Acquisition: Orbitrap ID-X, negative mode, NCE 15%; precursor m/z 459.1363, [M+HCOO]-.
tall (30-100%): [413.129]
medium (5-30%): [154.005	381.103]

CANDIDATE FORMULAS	C19H27ClN2O4S (+0.2 ppm), C11H23ClN8O7 (+0.7 ppm), C12H24ClF5N6S (-2.6 ppm), C12H24ClFN8O3S (+3.9 ppm), C20H28ClO5P (+4.4 ppm); 92 CHNOPSFCl formulas within 5 ppm
FORMULA	C19H27ClN2O4S
PRECURSOR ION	C20H28ClN2O6S-
FRAGMENTS	413.129 C19H26ClN2O4S-, 381.103 C18H22ClN2O3S-
GROUPS	ester, amide, methoxy, thioether, benzene ring, aryl chloride
SMILES	COC(=O)C(CCSC)NC(=O)C(CC(C)C)NC(=O)c1ccc(Cl)cc1
